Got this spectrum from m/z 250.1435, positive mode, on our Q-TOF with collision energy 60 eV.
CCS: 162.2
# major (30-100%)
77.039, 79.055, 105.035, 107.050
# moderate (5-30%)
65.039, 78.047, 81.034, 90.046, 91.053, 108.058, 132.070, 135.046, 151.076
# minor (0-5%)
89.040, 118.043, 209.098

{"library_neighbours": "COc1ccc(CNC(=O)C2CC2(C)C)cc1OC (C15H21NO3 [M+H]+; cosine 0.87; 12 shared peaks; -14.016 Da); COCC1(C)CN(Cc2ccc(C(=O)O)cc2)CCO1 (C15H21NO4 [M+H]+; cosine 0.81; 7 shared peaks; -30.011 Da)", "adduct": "[M+H]+", "formula": "C14H19NO3", "precursor_ion": "C14H20NO3+", "groups": "amide, methoxy, benzene ring", "smiles": "COc1ccc(CNC(=O)C2CCC2)cc1OC"}
